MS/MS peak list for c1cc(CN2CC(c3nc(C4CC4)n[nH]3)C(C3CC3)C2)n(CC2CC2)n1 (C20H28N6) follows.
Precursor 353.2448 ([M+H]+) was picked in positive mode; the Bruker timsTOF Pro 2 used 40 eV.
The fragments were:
(135.092,100) = C8H11N2+
(81.045,53) = C4H5N2+
(107.061,53) = C6H7N2+
(108.081,20) = C7H10N+
(217.145,16) = C12H17N4+
(120.068,10) = C7H8N2+
(95.061,9) = C5H7N2+
(80.050,8) = C5H6N+
(94.066,8) = C6H8N+
(93.057,7) = C6H7N+
(118.065,7) = C8H8N+
(110.072,6) = C5H8N3+
Collision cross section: 188.7
